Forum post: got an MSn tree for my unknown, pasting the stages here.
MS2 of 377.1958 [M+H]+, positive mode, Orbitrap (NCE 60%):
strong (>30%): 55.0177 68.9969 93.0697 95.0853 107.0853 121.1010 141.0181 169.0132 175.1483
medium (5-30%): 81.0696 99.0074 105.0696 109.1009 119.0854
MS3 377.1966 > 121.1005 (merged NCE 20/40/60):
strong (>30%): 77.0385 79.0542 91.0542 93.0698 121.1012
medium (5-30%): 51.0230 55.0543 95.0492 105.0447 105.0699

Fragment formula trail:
C21H29O6+ -(C12H16O6)-> C9H13+
Question: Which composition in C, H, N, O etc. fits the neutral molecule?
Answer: C21H28O6
Question: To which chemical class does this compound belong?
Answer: Organoheterocyclic compounds > Naphthopyrans
Question: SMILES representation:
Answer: C1(C)(C)C(O)CCC2(C)C3Cc4c(oc(C(=O)O)cc4=O)OC3(C)CCC12
